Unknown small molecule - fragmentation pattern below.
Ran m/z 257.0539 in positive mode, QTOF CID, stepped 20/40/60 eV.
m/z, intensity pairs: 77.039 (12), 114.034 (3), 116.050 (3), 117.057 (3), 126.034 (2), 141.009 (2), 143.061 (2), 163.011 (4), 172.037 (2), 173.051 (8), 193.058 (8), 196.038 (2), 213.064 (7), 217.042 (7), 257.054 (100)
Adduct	[M+H]+
Formula	C11H7F3N2O2
Smiles	O=C(O)c1cnn(-c2ccccc2)c1C(F)(F)F
